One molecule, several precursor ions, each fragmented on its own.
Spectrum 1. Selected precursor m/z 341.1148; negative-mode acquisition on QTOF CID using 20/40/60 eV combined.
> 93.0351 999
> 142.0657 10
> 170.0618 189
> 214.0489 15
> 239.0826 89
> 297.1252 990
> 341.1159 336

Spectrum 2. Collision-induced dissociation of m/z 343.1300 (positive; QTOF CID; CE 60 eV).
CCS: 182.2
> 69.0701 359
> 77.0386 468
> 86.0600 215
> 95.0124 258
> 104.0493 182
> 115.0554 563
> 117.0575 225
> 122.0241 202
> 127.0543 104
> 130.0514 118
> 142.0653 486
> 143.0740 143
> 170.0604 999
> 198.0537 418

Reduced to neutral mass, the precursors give 342.1221 from 341.1148 as [M-H]-, 342.1227 from 343.1300 as [M+H]+.
Neutral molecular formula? C18H18N2O5
Main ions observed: from the [M-H]- precursor, 297.1252 C17H17N2O3-, 239.0826 C14H11N2O2-, 170.0618 C11H8NO-, 93.0351 C6H5O-
Resolved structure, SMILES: O=C(O)CC1COCCN1C(=O)c1ccc(Oc2ccccc2)nc1
Known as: 2-[4-(6-phenoxypyridine-3-carbonyl)morpholin-3-yl]acetic acid
